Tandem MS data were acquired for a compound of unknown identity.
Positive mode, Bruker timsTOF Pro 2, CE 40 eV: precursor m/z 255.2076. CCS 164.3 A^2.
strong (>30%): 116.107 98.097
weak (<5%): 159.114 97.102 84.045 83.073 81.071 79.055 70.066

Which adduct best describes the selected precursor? [M+H]+. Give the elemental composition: C14H26N2O2. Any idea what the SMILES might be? CC1CN(C(=O)NCC2(C)CCCC2)CC(C)O1.
